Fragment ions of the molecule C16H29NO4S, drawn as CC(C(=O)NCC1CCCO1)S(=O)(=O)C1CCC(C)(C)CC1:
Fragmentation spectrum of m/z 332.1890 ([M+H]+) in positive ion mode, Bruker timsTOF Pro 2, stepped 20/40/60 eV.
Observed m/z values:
[(67.0552,3) (69.0707,4) (74.0610,3) (84.0577,9) (85.0655,26) (102.0917,24) (140.1074,23) (157.1103,4) (158.1180,27) (248.1322,3) (314.1787,3) (332.1896,100)]
Collision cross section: 180.5
